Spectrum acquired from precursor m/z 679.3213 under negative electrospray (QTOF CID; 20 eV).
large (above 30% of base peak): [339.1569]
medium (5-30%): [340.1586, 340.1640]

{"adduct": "[2M-H]-", "formula": "C17H20N6O2"}
